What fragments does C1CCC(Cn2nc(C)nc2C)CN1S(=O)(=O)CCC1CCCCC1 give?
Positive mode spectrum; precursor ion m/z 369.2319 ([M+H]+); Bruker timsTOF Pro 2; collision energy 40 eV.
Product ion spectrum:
69.0705; 0.29 | 82.0656; 0.05 | 83.0861; 0.08 | 96.0813; 0.08
97.0890; 0.14 | 98.0717; 0.37 | 98.0969; 0.62 | 109.1016; 0.12
111.0792; 0.03 | 111.1172; 0.19 | 112.0875; 0.02 | 144.0485; 0.03
162.0586; 0.32 | 195.1609; 0.15 | 218.1212; 0.23 | 272.1684; 0.23
369.2323; 1.00
Collision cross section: 193.4
